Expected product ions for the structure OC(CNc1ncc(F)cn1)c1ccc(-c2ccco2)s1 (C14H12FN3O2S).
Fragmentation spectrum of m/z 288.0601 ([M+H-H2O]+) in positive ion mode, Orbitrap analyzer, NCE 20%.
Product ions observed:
mz, INTENSITY
114.0461, 67
131.0490, 25
158.0600, 31
159.0677, 24
175.0212, 151
254.0722, 37
255.0801, 42
259.0334, 352
270.0497, 20
288.0600, 1000
